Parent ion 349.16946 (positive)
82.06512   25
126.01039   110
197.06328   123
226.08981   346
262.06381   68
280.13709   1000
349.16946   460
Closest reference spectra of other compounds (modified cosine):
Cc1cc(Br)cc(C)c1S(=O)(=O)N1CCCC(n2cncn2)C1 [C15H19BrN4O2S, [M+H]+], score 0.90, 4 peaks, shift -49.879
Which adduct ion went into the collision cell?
[M+H]+
Chemical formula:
C17H24N4O2S
Product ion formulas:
280.13709 C15H22NO2S+; 262.06381 C12H12N3O2S+; 226.08981 C11H16NO2S+; 197.06328 C10H13O2S+
Anyone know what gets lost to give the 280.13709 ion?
C2H3N3
Structure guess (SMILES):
CC(C)(C)c1ccc(S(=O)(=O)N2CCC(n3nccn3)CC2)cc1
Instrument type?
Orbitrap ID-X
Energy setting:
20% (normalized)
